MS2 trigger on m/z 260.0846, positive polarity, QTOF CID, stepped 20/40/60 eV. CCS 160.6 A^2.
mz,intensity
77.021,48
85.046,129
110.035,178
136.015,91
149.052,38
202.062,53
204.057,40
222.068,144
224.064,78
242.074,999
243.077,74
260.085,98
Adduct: [M+H]+
Formula: C10H11F2N3O3
Groups: carboxylic acid; amide; pyrazole
Smiles: O=C(CC1CC(F)(F)C1)Nc1cc(C(=O)O)[nH]n1
